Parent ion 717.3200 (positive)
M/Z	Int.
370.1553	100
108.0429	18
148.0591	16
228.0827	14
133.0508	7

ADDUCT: [2M+Na]+
FORMULA: C18H22FN3O3
SMILES: Cc1nn(C)c(C)c1OCC(=O)N1CC(O)CC1c1cccc(F)c1
INSTRUMENT: Bruker timsTOF Pro 2
COLLISION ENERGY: 60 eV
CCS: 264.9
